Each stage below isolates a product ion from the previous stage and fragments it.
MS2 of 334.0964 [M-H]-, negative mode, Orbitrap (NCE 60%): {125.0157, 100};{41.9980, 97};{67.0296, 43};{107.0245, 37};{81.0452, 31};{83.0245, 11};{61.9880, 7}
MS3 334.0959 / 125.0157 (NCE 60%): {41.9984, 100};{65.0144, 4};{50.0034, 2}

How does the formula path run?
C16H17ClN3O3-, minus C9H11N3O3 gives C7H6Cl-
{"formula": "C16H18ClN3O3", "smiles": "n1c(C(=O)O)ccn1CC(=O)NC(C)(C)Cc1ccccc1Cl"}
